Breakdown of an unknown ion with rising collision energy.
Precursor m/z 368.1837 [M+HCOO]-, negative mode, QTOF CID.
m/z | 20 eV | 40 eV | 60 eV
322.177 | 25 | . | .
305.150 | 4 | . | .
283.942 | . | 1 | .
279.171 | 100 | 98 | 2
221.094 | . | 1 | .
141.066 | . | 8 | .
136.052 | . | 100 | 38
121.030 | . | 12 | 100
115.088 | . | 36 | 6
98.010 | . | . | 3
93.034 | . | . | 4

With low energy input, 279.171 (C15H23N2O3-) is the prominent product ion; with high energy input, 121.030 (C7H5O2-) is.
Which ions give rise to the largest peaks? 322.177 C16H24N3O4-; 279.171 C15H23N2O3-; 136.052 C6H6N3O-; 121.030 C7H5O2-; 115.088 C5H11N2O-
What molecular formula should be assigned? C16H25N3O4
Tentative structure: COc1ccc(CCNC(=O)C(NC(N)=O)C(C)C)cc1OC
Compound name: (2S)-2-(carbamoylamino)-N-[2-(3,4-dimethoxyphenyl)ethyl]-3-methylbutanamide
